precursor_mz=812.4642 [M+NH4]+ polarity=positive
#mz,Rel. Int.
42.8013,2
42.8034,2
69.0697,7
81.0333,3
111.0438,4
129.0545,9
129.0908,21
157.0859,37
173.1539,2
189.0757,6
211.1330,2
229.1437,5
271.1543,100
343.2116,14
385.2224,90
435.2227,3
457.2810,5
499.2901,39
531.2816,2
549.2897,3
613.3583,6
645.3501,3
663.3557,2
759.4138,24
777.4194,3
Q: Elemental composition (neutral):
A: C38H66O17
Q: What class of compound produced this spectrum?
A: Carboxylic acids and derivatives / Hexacarboxylic acids and derivatives
Q: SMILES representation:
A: CCC(C)C(OC(C)=O)C(=O)OC(C(=O)OC(C(=O)OC(C(=O)OC(C(=O)OCC(O)C(O)C(O)C(O)CO)C(C)CC)C(C)CC)C(C)CC)C(C)CC
Q: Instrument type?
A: Orbitrap ID-X
Q: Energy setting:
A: NCE 15%
